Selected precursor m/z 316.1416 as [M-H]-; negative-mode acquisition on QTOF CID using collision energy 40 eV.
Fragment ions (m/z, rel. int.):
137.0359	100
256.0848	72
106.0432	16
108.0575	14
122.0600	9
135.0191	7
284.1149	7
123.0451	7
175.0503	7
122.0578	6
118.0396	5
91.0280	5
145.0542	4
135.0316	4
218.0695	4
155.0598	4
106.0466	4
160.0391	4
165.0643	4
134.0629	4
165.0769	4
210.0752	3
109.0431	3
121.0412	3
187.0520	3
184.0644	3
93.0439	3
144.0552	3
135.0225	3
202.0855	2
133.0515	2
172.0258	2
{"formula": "C15H19N5O3", "smiles": "COC1CC(c2ncn[nH]2)N(C(=O)c2coc(C3CCC3)n2)C1"}
